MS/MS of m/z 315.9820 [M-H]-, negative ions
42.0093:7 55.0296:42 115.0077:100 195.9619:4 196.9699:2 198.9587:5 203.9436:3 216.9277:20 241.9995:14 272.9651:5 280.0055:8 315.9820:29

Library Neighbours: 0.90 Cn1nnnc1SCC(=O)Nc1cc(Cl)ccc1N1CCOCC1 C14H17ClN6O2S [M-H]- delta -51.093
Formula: C10H9Cl2N5OS
Fragments: 280.0055 C10H7ClN5OS-, 216.9277 C8H3Cl2OS-, 203.9436 C7H4Cl2NS-, 195.9619 C8H3ClNOS-, 115.0077 C2H3N4S-
Smiles: Cn1nnnc1SCC(=O)Nc1ccc(Cl)cc1Cl
Instrument: Orbitrap ID-X
Collision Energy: 20% (normalized)
